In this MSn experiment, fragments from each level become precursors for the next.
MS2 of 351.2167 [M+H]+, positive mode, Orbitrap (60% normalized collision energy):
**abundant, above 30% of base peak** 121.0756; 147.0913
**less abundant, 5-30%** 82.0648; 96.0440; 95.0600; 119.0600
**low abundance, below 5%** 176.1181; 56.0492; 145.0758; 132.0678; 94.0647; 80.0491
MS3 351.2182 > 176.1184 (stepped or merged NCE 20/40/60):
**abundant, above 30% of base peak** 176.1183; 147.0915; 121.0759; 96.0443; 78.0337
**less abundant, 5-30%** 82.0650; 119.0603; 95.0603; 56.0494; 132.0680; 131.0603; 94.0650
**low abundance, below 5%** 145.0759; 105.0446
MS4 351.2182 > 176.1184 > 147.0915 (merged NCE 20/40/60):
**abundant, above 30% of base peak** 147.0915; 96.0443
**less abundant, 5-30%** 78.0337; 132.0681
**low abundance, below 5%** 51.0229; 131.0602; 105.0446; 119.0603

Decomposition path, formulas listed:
C21H27N4O+ -(C11H13NO)-> C10H14N3+ -(CH3N)-> C9H11N2+
1. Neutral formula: C21H26N4O
2. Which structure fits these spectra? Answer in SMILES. O=C(CN1CCN(c2ccccn2)CC1)N1CC(Cc2ccccc2)C1
